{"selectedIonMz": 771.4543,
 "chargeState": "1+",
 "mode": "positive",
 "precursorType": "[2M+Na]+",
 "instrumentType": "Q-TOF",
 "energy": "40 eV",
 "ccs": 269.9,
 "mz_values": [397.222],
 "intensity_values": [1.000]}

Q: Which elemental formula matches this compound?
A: C20H30N4O3
Q: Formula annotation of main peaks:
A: 397.222 C20H30N4NaO3+
